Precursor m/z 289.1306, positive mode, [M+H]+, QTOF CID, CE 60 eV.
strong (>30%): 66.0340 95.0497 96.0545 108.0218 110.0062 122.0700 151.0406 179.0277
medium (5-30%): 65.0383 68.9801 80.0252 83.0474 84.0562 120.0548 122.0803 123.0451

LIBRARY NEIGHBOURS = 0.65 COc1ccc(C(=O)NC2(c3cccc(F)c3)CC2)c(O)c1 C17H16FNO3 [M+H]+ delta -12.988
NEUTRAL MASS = 288.1222
FORMULA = C14H16N4O3
SMILES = COc1ccc(C(=O)NC2CCc3ncnn3C2)c(O)c1
NAME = 2-hydroxy-4-methoxy-N-{5H,6H,7H,8H-[1,2,4]triazolo[1,5-a]pyridin-6-yl}benzamide
